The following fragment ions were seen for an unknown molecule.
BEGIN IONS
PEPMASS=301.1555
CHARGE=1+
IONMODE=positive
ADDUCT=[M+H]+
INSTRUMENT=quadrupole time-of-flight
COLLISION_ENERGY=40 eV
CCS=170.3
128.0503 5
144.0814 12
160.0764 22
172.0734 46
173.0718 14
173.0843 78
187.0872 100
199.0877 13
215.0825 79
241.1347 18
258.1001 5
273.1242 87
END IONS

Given [M+H]+, one obtains M = 301.1555 - 1.0073 = 300.1482 Da.
Even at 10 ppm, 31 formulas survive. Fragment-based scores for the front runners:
C8H22FN6O3P +2.4 ppm, 73%
C17H20N2O3 +2.8 ppm, 90%
C9H24N4O5S +4.9 ppm, 66%
C10H17FN8O2 +7.9 ppm, 86%
Best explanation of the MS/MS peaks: C17H20N2O3 (+2.8 ppm, RDBE 9).
Fragment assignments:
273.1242 C15H17N2O3+, loss of ethylene (C2H4)
241.1347 C15H17N2O+, loss of C2H4O2
215.0825 C12H11N2O2+, loss of C5H10O
187.0872 C11H11N2O+, loss of C6H10O2
173.0843 C11H11NO+, loss of C6H10NO2
173.0718 C10H9N2O+, loss of C7H12O2
160.0764 C10H10NO+, loss of C7H11NO2
Rough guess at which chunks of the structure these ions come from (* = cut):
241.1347 *c1cc(CNC(=O)C2(*)CCC2)c2ccccc2n1
215.0825 *C(=O)NCc1cc(OC)nc2ccccc12
187.0872 *NCc1cc(OC)nc2ccccc12
173.0843 *Cc1cc(OC)nc2ccccc12
Result: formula C17H20N2O3, SMILES c1ccc2c(CNC(=O)C3(OC)CCC3)cc(OC)nc2c1
